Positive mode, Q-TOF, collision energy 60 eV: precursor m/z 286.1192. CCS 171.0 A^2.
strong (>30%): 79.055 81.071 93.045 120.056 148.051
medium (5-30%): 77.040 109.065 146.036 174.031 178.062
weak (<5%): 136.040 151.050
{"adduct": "[M+H-CH3OH]+", "formula": "C16H19N3O4", "diagnostic_ions": "77.040 = phenyl", "smiles": "COCCn1cc(NC(=O)CCc2ccccc2C(=O)O)cn1"}
